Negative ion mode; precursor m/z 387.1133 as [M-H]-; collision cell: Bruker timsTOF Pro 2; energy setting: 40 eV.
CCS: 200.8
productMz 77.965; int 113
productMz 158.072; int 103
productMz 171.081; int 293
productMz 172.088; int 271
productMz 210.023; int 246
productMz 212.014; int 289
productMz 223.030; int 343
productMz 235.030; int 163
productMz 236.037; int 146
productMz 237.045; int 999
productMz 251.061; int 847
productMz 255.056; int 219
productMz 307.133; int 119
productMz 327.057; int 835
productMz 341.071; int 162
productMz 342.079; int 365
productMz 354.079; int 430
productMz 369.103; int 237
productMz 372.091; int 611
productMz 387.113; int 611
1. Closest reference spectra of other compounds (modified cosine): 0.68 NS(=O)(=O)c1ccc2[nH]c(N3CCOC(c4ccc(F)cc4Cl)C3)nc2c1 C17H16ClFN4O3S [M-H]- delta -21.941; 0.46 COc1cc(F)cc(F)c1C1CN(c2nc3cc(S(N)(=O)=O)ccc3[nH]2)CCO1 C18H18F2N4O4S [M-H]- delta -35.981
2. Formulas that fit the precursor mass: C18H20N4O4S (+0.1 ppm), C18H17F5N2O2 (-1.1 ppm), C20H27Cl2FS (+2.9 ppm); 151 CHNOPSFCl formulas within 10 ppm
3. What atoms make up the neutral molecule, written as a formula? C18H20N4O4S
4. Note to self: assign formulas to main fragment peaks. 327.057 C15H11N4O3S-, 251.061 C10H11N4O2S-, 237.045 C9H9N4O2S-
5. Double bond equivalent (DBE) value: 11
6. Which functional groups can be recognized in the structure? methoxy; sulfonamide; benzene ring; morpholine; imidazole
7. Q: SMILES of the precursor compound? COc1ccc(C2CN(c3nc4cc(S(N)(=O)=O)ccc4[nH]3)CCO2)cc1
